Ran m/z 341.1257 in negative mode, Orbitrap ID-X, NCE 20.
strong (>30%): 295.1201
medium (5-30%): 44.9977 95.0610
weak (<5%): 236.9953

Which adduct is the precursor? [M+HCOO]-. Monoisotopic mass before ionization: 296.1273. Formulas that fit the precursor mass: C16H16N4O2 (+0.6 ppm), C16H24OS2 (+2.2 ppm), C13H20ClF3N2 (+2.7 ppm), C11H17ClN8 (+3.5 ppm); 14 CHNOPSFCl formulas within 5 ppm. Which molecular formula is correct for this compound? C16H16N4O2. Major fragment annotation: 295.1201 C16H15N4O2-; 95.0610 C5H7N2-. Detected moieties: amide, benzene ring, pyrazole. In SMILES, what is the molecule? n1(CC)cc(C(=O)Nc2cc(-c3ncco3)ccc2C)cn1.
